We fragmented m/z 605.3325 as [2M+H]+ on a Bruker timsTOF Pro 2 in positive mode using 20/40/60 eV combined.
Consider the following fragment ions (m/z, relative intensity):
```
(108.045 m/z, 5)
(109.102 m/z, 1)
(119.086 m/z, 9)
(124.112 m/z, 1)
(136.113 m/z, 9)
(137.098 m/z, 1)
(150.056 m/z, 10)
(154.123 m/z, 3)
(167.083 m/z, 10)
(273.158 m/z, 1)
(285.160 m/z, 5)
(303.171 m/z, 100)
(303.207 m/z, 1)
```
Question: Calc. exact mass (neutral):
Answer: 302.1630
Question: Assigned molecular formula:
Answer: C17H22N2O3
Question: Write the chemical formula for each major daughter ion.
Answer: 303.171 C17H23N2O3+, 167.083 C8H11N2O2+, 150.056 C8H8NO2+
Question: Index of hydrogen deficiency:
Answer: 8
Question: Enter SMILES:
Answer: O=C(CCc1ccc(=O)[nH]c1)NCC12CC1COC21CCC1
